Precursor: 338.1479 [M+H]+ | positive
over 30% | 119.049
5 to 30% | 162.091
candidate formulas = C9H20ClF4N7 (+0.4 ppm), C17H18F3N3O (+1.3 ppm), C14H28ClN3S2 (-2.1 ppm), C7H19F4N9S (-4.2 ppm); 24 CHNOPSFCl formulas within 5 ppm
formula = C17H18F3N3O
fragments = 162.091 C10H12NO+; 119.049 C8H7O+
rdbe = 9
smiles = Cc1ccccc1C(=O)NCCn1nc(C(F)(F)F)cc1C1CC1
instrument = Orbitrap ID-X
collision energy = NCE 30
